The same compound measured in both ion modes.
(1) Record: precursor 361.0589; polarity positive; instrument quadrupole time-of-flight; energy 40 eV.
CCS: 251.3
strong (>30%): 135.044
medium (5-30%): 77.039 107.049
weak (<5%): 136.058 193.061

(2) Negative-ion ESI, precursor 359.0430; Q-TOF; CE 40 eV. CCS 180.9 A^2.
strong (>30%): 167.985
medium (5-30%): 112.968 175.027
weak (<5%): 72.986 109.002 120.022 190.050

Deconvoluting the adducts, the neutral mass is 360.0516 from 361.0589 as [M+H]+, 360.0503 from 359.0430 as [M-H]-.
- Best-fit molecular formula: C13H11F3N4O3S
- Note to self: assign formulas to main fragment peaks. from the [M+H]+ precursor, 193.061 C9H9N2O3+; 135.044 C8H7O2+; 107.049 C7H7O+; 77.039 C6H5+
- Structure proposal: COc1ccc(C(=O)NCC(=O)Nc2nnc(C(F)(F)F)s2)cc1
